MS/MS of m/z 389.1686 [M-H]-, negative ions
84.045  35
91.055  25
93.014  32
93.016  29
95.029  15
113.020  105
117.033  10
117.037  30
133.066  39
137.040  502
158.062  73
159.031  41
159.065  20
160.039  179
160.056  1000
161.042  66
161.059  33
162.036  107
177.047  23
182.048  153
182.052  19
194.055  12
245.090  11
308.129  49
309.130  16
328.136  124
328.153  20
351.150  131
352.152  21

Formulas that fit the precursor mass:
C21H24F2N2O3 (+1.0 ppm), C14H32FN2O5PS (+1.3 ppm), C18H29Cl2FN4 (+1.4 ppm), C16H30F4N2S2 (-7.1 ppm); 102 CHNOPSFCl formulas within 10 ppm
Which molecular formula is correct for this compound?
C21H24F2N2O3
Q: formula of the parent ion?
C21H23F2N2O3-
Exercise: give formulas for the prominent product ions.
351.150 C21H20FN2O2-, 162.036 C9H5FNO-, 160.056 C10H7FN-
Output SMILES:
COCC(C)(NC(=O)CC(NC(C)=O)c1c(F)cccc1F)c1ccccc1
Which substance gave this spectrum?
3-(2,6-difluorophenyl)-3-acetamido-N-(1-methoxy-2-phenylpropan-2-yl)propanamide
Instrument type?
Bruker timsTOF Pro 2
Collision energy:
40 eV
CCS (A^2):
193.2
